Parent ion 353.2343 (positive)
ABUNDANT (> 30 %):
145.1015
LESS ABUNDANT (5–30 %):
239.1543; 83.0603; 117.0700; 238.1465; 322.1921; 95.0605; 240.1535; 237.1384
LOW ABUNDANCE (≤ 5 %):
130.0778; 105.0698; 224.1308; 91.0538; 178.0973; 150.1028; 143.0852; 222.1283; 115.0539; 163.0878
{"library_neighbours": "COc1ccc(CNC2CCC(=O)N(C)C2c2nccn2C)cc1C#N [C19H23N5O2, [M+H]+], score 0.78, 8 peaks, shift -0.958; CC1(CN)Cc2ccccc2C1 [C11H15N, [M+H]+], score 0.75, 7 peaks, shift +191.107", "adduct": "[M+H]+", "neutral_mass": "352.2263", "formula": "C21H28N4O", "fragments": "322.1921 C20H24N3O+, 239.1543 C16H19N2+, 238.1465 C16H18N2+, 237.1384 C16H17N2+, 145.1015 C11H13+, 117.0700 C9H9+, 95.0605 C5H7N2+, 83.0603 C4H7N2+", "rdbe": "10", "groups": "lactam; secondary amine; benzene ring; imidazole", "smiles": "CN1C(=O)CCC(NCc2ccc3c(c2)CCCC3)C1c1nccn1C", "instrument": "Bruker timsTOF Pro 2", "collision_energy": "40 eV", "ccs": "184.3"}
